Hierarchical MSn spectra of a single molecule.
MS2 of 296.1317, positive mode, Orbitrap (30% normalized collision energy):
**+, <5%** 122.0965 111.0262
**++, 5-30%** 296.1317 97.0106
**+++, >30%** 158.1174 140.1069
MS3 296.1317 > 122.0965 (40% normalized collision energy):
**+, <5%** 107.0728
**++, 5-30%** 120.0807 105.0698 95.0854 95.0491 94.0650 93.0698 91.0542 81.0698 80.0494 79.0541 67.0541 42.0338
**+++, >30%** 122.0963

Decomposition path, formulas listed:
C15H22NO3S+ -(C7H10O3S)-> C8H12N+
How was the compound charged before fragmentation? [M+H]+. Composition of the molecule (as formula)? C15H21NO3S. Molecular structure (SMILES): O=C(O)CCC1CCN(C(=O)CCc2cccs2)CC1.
